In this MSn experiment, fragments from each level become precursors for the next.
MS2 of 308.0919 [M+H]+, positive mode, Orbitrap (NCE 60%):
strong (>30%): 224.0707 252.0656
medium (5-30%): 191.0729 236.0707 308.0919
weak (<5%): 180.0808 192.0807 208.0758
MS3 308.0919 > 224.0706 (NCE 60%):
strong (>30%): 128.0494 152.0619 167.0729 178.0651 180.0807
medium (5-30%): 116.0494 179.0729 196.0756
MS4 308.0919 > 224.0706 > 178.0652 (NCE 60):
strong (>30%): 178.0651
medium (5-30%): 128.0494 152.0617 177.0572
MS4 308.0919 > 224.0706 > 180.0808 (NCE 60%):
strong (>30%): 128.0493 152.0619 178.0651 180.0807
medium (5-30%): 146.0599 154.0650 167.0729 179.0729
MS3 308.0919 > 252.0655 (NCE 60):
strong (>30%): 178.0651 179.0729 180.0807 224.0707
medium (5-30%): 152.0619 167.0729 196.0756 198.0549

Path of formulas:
C18H14NO4+ -(C3H4O)-> C15H10NO3+
FORMULA: C18H13NO4
SMILES: c1cccc2nc(-c3ccc4c(c3)OCCO4)cc(C(=O)O)c12
